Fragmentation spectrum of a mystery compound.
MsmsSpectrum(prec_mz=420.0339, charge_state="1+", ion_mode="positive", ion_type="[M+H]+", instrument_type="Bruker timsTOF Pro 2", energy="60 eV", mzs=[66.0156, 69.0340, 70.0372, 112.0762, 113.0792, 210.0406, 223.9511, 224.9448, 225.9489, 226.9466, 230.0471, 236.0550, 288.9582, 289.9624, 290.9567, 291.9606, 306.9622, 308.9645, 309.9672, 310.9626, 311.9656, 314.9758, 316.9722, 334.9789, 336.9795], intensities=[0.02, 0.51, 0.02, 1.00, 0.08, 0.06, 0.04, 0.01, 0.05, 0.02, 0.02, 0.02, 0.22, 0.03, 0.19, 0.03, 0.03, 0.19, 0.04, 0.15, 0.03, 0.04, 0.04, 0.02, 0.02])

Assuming [M+H]+, what neutral mass results? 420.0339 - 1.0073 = 419.0266 Da.
Elemental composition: C16H14BrF4N3O, +2.4 ppm, RDBE 9.
Key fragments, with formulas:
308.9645 C10H6BrF4N2+, loss of C6H9NO
288.9582 C10H5BrF3N2+, loss of C6H10FNO
223.9511 C9H4BrFN+, loss of C7H11F3N2O
112.0762 C6H10NO+, loss of C10H5BrF4N2
69.0340 C4H5O+, loss of C12H10BrF4N3
Here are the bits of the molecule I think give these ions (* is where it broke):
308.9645 *Nc1cc(C(F)(F)F)nc2c(F)cc(Br)cc12
223.9511 *c1cc(*)c2cc(Br)cc(F)c2n1
112.0762 *CCNC(=O)C1CC1
69.0340 *C(=O)C1CC1
Structure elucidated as O=C(NCCNc1cc(C(F)(F)F)nc2c(F)cc(Br)cc12)C1CC1; its formula is C16H14BrF4N3O.
